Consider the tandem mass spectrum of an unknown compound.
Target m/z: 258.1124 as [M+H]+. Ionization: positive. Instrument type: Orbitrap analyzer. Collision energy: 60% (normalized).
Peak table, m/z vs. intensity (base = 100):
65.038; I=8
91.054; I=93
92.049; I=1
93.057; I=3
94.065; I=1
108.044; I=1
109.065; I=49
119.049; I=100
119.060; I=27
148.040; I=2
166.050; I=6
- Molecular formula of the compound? C15H15NO3
- What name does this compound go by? tolmetin
- Structure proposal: Cc1ccc(C(=O)c2ccc(CC(=O)O)n2C)cc1
